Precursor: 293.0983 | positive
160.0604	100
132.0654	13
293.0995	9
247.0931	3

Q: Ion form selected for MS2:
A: [M+H]+
Q: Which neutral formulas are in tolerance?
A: C16H14F2O3 (-0.3 ppm), C13H19Cl2FN2 (+0.3 ppm), C10H16N2O8 (+1.2 ppm), C11H20N2O3S2 (-1.7 ppm), C8H18F2N2O5S (+2.0 ppm); 24 CHNOPSFCl formulas within 5 ppm
Q: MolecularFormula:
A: C10H16N2O8
Q: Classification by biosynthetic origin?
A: Amino acids and Peptides; Small peptides; Aminoacids
Q: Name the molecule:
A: EDTA
Q: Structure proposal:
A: C(C(=O)O)N(CCN(CC(=O)O)CC(=O)O)CC(=O)O
Q: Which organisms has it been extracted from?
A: Perilla frutescens, Microcystis aeruginosa
Q: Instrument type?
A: Orbitrap ID-X
Q: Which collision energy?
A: NCE 15%
